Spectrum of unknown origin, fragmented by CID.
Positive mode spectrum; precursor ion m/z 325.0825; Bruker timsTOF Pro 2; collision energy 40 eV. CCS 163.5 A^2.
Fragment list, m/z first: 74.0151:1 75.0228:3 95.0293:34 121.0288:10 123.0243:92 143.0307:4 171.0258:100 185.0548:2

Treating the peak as [M+H]+ leaves a neutral of 325.0825 - 1.0073 = 324.0752 Da.
formula_candidates=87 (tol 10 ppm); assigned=C15H14F2N2O2S; error=+2.5 ppm; rdbe=9
Interpretation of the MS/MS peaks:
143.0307 C7H5F2O+, loss of C8H10N2OS
123.0243 C7H4FO+, loss of C8H11FN2OS
121.0288 C7H5O2+, loss of C8H10F2N2S
95.0293 C6H4F+, loss of C9H11FN2O2S
75.0228 C6H3+, loss of C9H12F2N2O2S
Confirmed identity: N-cyclopropyl-2-(difluoromethoxy)-N-(4-methyl-1,3-thiazol-2-yl)benzamide, C15H14F2N2O2S, c1(N(C(=O)c2ccccc2OC(F)F)C2CC2)nc(C)cs1
